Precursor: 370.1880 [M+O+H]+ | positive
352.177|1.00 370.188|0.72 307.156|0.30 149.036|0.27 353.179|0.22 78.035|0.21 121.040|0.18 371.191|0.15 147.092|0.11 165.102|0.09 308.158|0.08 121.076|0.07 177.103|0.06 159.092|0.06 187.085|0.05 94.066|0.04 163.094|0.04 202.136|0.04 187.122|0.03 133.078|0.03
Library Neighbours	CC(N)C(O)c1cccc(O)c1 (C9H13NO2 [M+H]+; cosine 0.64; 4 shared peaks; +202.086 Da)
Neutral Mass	353.1852
Candidate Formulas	C19H23N5O2 (+1.8 ppm), C13H25F2N5O4 (-4.7 ppm), C11H24FN7O5 (+9.9 ppm); 35 CHNOPSFCl formulas within 10 ppm
Formula	C19H23N5O2
Fragments	352.177 C19H22N5O2+; 307.156 C18H19N4O+; 177.103 C10H13N2O+; 149.036 C7H5N2O2+; 147.092 C9H11N2+; 121.076 C7H9N2+; 121.040 C6H5N2O+; 78.035 C5H4N+
Rdbe	11
Smiles	C1CC(c2ncc3n2CCCC3)CCN1C(=O)c1ccc(C(N)=O)nc1
Instrument	Bruker timsTOF Pro 2
Collision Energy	20/40/60 eV combined
Ccs	194.6
